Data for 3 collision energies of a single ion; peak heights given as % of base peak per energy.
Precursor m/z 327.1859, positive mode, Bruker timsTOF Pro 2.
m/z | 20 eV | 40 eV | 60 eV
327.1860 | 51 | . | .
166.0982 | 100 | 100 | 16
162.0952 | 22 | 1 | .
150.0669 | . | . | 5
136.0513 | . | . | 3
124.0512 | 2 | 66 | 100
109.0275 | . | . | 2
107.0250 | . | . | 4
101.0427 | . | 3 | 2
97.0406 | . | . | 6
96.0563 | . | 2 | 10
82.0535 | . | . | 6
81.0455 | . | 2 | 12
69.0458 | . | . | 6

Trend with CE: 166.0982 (C8H12N3O+) dominant early, 124.0512 (C5H6N3O+) dominant late.
Precursor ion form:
[M+H]+
What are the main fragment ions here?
166.0982 C8H12N3O+; 162.0952 C7H16NOS+; 124.0512 C5H6N3O+; 81.0455 C4H5N2+
Which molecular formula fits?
C15H26N4O2S
Molecular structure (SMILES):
CC(C)c1nn(C)cc1NC(=O)N(CCO)C1CCSCC1
What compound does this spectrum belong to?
1-(2-hydroxyethyl)-3-[1-methyl-3-(propan-2-yl)-1H-pyrazol-4-yl]-1-(thian-4-yl)urea
